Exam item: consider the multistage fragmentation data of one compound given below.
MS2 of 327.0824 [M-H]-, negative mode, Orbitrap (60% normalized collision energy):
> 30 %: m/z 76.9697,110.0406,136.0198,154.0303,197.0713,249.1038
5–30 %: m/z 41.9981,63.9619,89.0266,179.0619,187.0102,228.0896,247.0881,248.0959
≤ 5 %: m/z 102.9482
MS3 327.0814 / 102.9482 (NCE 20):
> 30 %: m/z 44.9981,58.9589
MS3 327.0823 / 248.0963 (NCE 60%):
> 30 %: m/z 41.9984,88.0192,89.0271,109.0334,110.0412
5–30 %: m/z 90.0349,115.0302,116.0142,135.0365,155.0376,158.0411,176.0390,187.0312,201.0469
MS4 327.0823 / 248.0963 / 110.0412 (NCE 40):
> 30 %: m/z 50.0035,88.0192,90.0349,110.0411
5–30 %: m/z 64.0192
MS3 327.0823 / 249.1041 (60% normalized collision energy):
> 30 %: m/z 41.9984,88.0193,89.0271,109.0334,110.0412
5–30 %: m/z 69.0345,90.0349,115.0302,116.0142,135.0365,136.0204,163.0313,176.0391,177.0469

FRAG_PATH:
C14H16FN2O4S-, minus CH3O2S gives C13H13FN2O2-, minus C7H8NO2 gives C6H5FN-
C14H16FN2O4S-, minus CH2O2S gives C13H14FN2O2-
{"formula": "C14H17FN2O4S", "smiles": "CS(=O)(=O)Nc1cc(C(=O)N2CCOCC23CC3)ccc1F"}
